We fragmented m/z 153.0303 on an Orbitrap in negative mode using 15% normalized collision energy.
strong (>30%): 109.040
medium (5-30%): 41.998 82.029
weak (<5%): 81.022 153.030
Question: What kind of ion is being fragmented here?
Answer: [M-H]-
Question: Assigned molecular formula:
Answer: C6H6N2O3
Question: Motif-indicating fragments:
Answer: 41.998 = cyanate
Question: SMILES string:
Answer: O=C(O)Cn1cccnc1=O
